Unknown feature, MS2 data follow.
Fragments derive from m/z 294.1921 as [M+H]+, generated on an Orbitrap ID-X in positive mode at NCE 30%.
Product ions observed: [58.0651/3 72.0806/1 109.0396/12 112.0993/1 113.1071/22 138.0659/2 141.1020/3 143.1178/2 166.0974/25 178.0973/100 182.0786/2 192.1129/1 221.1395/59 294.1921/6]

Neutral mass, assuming [M+H]+: 294.1921 - 1.0073 = 293.1848 Da.
Note: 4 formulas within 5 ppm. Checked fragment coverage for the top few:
C14H31NOS2 +0.4 ppm, 28%
C14H23N5O2 -1.2 ppm, 100%
C9H24ClN9 +1.7 ppm, 98%
C13H27NO6 +3.4 ppm, 2%
For C14H23N5O2, m/z 141.1020 corresponds to C7H13N2O+; C9H24ClN9 offers no such fragment.
Since C14H23N5O2 explains more fragment intensity than any rival, it was chosen (-1.2 ppm, RDBE 6).
Product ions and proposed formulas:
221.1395 C11H17N4O+, loss of C3H7NO
178.0973 C9H12N3O+, loss of C5H12N2O
166.0974 C8H12N3O+, loss of C6H12N2O
141.1020 C7H13N2O+, loss of C7H11N3O
113.1071 C6H13N2+, loss of C8H11N3O2
109.0396 C5H5N2O+, loss of C9H19N3O
Matched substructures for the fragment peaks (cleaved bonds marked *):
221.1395 *CN1CCCN(C(=O)c2ccnn2C)CC1
113.1071 *CN1CCCN(*)CC1
109.0396 *C(=O)c1ccnn1C
The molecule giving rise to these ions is CCNC(=O)CN1CCCN(C(=O)c2ccnn2C)CC1 (C14H23N5O2).
